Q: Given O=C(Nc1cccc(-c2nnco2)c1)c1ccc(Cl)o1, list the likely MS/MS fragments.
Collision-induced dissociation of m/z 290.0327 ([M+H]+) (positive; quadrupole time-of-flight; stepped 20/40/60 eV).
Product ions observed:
strong (>30%): 128.9745 290.0335
medium (5-30%): 72.9841 128.0500 129.0570 156.0453 157.0526 160.0508 164.0267 184.0399 185.0465 188.0463 212.0350 220.0166 248.0115
weak (<5%): 192.0216
